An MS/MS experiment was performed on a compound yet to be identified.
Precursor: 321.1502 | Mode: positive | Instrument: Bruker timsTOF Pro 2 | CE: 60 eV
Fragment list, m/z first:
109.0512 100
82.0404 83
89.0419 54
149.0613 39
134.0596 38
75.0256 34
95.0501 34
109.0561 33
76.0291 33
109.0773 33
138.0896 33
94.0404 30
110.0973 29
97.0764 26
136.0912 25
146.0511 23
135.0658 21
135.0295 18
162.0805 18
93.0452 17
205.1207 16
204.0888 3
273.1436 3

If [M+H]+ is correct, the neutral compound is 321.1502 - 1.0073 = 320.1429 Da.
Searched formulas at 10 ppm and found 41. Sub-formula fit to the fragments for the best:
C11H21FN6O2S -0.5 ppm, 98%
C12H25N4O2PS -2.1 ppm, 98%
C14H20N6OS +3.1 ppm, 100%
C13H24N2O5S +7.3 ppm, 92%
In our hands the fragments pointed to C14H20N6OS: +3.1 ppm, RDBE 8.
Major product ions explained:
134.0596 C8H8NO+, loss of C6H13N5S
109.0773 C6H9N2+, loss of C8H12N4OS
95.0501 C6H7O+, loss of C8H14N6S
89.0419 C4H9S+, loss of C10H12N6O
75.0256 C3H7S+, loss of C11H14N6O
Verdict: 3-(methylsulfanyl)-1-(4-{[1,2,4]triazolo[1,5-a]pyrazin-5-yl}piperazin-1-yl)butan-1-one, formula C14H20N6OS, SMILES S(C)C(C)CC(=O)N1CCN(c2cncc3ncnn23)CC1.
